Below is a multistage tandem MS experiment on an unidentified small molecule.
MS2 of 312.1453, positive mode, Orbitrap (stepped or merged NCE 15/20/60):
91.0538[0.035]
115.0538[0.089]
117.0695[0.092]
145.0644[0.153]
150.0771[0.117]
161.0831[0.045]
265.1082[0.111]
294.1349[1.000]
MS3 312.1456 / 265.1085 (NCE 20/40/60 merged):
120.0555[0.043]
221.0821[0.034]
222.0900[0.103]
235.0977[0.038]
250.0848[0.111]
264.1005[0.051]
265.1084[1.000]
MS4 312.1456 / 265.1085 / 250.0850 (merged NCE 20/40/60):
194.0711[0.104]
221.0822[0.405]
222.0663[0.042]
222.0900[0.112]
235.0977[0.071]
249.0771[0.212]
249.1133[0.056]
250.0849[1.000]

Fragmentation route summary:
C16H18N5O2+, minus CH5NO gives C15H13N4O+, minus CH3 gives C14H10N4O+
1. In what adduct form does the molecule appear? [M+H]+
2. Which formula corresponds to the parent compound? C16H17N5O2
3. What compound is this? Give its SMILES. n1cnc2c(ncn2C)c1NCC(O)c1ccc2c(c1)CCO2
